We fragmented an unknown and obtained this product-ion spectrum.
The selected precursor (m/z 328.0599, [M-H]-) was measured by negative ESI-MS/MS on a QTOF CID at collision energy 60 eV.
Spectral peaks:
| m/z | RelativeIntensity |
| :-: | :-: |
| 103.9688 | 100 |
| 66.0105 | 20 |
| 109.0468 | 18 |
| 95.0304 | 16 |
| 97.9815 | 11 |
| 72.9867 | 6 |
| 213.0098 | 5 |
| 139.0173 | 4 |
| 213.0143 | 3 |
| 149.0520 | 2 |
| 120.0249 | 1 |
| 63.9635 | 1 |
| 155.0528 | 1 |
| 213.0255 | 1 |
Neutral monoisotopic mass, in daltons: 329.0668. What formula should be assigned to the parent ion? C13H15FN3O2S2-. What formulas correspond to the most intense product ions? 109.0468 C7H6F-; 97.9815 C2N3S-; 95.0304 C6H4F-. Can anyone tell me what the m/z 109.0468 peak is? C7H6F-. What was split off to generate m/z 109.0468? C6H9N3O2S2. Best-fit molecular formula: C13H16FN3O2S2. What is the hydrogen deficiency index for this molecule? 7. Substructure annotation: aniline nitrogen, sulfonamide, benzene ring, aryl fluoride. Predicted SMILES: CC(C)(C)c1nnc(NS(=O)(=O)Cc2cccc(F)c2)s1.
